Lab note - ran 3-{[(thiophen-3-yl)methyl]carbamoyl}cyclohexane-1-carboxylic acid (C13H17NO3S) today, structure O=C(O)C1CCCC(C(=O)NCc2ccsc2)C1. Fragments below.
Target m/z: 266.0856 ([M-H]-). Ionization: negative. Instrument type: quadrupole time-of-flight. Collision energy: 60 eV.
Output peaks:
[82.997,100], [97.001,8]
[110.008,3], [111.015,9]
[112.022,3], [116.050,4]
[126.092,14], [152.068,3]
[152.072,14]
